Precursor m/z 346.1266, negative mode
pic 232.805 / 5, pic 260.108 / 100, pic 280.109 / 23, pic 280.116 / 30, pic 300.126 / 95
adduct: [M+HCOO]-
formula: C15H18F3NO2
fragments: 260.108 C15H15FNO2-
smiles: Cc1ccccc1C1CC(NC(=O)COCC(F)(F)F)C1
name: N-[(1r,3r)-3-(2-methylphenyl)cyclobutyl]-2-(2,2,2-trifluoroethoxy)acetamide
instrument: Bruker timsTOF Pro 2
collision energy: stepped 20/40/60 eV
ccs: 191.2
